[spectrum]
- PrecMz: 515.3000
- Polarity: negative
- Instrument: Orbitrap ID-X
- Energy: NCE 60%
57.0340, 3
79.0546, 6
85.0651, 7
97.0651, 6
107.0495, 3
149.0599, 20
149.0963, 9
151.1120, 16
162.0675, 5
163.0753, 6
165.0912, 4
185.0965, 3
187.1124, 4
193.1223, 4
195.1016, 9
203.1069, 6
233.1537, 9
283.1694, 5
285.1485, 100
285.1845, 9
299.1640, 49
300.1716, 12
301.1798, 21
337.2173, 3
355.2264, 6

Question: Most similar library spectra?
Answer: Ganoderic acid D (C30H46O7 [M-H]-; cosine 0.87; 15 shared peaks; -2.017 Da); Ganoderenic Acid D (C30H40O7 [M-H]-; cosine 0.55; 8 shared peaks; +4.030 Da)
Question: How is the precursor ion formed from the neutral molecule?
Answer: [M-H]-
Question: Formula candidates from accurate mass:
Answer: C26H52Cl2FO2P (+1.3 ppm), C30H44O7 (-2.8 ppm), C31H48O2S2 (-4.4 ppm), C27H47ClFN2O2P (+4.9 ppm), C21H40F4N6O4 (+5.0 ppm); 82 CHNOPSFCl formulas within 5 ppm
Question: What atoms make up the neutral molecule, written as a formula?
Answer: C30H44O7
Question: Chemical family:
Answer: Prenol lipids / Triterpenoids
Question: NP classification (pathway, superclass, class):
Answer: Terpenoids / Triterpenoids / Lanostane, Tirucallane and Euphane triterpenoids
Question: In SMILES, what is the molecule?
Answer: CC(CC(=O)CC(C)C1CC(O)C2(C)C3=C(C(=O)CC12C)C1(C)CCC(=O)C(C)(C)C1CC3O)C(=O)O
Question: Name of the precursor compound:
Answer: Ganoderic acid A
